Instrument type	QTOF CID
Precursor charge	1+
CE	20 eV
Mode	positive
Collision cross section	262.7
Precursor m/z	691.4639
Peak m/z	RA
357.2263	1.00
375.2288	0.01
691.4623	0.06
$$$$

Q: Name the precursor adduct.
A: [2M+Na]+
Q: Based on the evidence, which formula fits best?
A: C18H30N4O2
